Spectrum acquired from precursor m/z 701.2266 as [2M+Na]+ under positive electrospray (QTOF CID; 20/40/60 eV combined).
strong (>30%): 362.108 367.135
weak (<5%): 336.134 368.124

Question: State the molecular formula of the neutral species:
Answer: C16H16F3N3O2
Question: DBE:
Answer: 9
